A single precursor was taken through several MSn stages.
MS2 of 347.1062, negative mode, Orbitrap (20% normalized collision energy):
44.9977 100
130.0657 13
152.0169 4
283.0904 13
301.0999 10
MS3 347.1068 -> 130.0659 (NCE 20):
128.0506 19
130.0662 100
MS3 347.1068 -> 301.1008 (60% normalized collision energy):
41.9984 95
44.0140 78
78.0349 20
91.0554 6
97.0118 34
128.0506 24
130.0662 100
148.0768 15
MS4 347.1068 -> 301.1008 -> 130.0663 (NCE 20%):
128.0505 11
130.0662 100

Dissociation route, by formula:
C17H19N2O4S- -(C8H11NO4S)-> C9H8N-
C17H19N2O4S- -(CH2O2)-> C16H17N2O2S- -(C7H9NO2S)-> C9H8N-
ADDUCT	[M+HCOO]-
FORMULA	C16H18N2O2S
SMILES	Cc1ccc(CNC(=O)NC2c3ccccc3CC2O)s1
NAME	1-[(1R,2S)-2-hydroxy-2,3-dihydro-1H-inden-1-yl]-3-[(5-methylthiophen-2-yl)methyl]urea
